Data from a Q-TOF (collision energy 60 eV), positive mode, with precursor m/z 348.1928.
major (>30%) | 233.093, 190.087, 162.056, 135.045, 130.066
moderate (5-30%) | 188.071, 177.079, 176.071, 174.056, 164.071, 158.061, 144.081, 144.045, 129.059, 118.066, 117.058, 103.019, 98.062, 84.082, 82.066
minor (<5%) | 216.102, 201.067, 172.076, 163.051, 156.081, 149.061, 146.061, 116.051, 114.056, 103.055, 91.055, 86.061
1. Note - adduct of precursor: [M+H]+
2. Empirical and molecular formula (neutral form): C18H25N3O4
3. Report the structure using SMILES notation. COC(=O)c1cccc(NC2CCN(C(=O)C(C)CC(N)=O)CC2)c1
